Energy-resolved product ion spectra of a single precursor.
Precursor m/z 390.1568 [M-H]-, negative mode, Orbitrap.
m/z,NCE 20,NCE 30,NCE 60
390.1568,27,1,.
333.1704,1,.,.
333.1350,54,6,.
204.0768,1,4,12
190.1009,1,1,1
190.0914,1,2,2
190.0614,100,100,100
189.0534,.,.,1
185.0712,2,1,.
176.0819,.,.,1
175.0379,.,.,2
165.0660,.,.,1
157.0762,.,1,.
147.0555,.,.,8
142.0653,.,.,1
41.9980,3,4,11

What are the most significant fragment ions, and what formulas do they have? 204.0768 C10H10N3O2-; 190.0614 C9H8N3O2-; 41.9980 CNO-
Provide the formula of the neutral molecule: C21H21N5O3
Suggested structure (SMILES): Cc1cc(C(=O)NCCc2c[nH]c3ccccc23)c2c(=O)n(C)c(=O)n(C)c2n1
Q: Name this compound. N-[2-(1H-INDOL-3-YL)ETHYL]-1,3,7-TRIMETHYL-2,4-DIOXO-1H,2H,3H,4H-PYRIDO[2,3-D]PYRIMIDINE-5-CARBOXAMIDE
